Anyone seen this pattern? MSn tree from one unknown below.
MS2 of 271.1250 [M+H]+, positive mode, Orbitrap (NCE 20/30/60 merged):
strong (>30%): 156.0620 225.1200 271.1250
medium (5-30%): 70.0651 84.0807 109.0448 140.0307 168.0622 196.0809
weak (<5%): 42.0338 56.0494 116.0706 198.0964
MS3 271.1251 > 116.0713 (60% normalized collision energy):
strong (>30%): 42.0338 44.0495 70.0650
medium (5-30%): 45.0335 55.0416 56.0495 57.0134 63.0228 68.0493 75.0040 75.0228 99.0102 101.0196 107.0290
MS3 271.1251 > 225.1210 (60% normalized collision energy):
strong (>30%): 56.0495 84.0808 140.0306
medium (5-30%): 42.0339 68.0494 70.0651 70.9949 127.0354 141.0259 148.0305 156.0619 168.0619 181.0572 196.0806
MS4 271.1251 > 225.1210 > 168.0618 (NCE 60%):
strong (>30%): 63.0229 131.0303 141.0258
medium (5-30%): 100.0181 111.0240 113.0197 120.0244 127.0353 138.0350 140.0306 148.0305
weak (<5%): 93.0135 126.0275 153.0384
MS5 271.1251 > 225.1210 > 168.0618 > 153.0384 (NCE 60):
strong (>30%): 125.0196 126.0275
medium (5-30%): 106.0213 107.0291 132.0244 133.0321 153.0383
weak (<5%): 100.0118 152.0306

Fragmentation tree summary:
C13H17F2N2O2+ -(C8H7F2N)-> C5H10NO2+
C13H17F2N2O2+ -(CH2O2)-> C12H15F2N2+ -(C3H7N)-> C9H8F2N+ -(CH3)-> C8H5F2N+
1. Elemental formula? C13H16F2N2O2
2. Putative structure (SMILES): CC(C(=O)O)N1CCN(c2cc(F)ccc2F)CC1
